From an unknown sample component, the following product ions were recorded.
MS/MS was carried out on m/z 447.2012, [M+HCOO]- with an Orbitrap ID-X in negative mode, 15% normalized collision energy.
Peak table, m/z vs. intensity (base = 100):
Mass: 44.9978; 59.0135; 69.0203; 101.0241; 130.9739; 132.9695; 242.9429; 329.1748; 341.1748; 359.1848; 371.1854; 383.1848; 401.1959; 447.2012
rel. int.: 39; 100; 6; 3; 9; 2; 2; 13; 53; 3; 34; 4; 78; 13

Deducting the [M+HCOO]- adduct from the precursor gives 447.2012 - 44.9982 = 402.2030 Da.
Even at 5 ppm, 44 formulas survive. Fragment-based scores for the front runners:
C18H31ClN4O4 -1.0 ppm, 97%
C17H31FN6S2 -1.4 ppm, 96%
C11H31ClN10O2S -2.7 ppm, 97%
C23H30O6 -3.1 ppm, 94%
Fragment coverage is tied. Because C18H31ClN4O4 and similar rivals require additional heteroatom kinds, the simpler C23H30O6 is chosen (-3.1 ppm; RDBE 9).
Interpreting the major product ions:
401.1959 C23H29O6-, loss of formic acid from the adduct (CH2O2)
371.1854 C22H27O5-, loss of C2H4O3
341.1748 C21H25O4-, loss of C3H6O4
59.0135 C2H3O2-, loss of C22H28O6; acetate or sugar cross-ring ion
44.9978 CHO2-, loss of C23H30O6
Putative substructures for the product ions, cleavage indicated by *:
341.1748 *CC(=O)C1(O)CCC2C3CCC4=CC(=O)CCC4(C)C3C(=O)CC21C
59.0135 *OC(C)=O
Identification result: Cortisone acetate (C23H30O6) with SMILES CC(=O)OCC(=O)C1(O)CCC2C3CCC4=CC(=O)CCC4(C)C3C(=O)CC21C.
Based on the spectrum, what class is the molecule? Steroids and steroid derivatives / Pregnane steroids
